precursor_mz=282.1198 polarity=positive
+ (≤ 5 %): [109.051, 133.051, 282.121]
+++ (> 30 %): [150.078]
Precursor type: [M+H]+
Which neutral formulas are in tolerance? C11H15N5O4 (+0.4 ppm), C11H23NO3S2 (+2.1 ppm), C13H22Cl2FN (+4.2 ppm), C12H11N9 (-4.3 ppm); 7 CHNOPSFCl formulas within 5 ppm
From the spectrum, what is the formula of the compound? C11H15N5O4
Neutral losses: C5H8O4 (an anhydropentose) to 150.078
Q: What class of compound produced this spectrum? Purine nucleosides
Biosynthesis-based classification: Carbohydrates > Nucleosides > Purine nucleos(t)ides
Write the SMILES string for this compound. Cn1cnc2c(ncn2C2OC(CO)C(O)C2O)c1=N
Molecule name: 1-Methyladenosine
Where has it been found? Phaseolus vulgaris, Homo sapiens
Instrument: Orbitrap ID-X
Energy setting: merged NCE 20/30/60
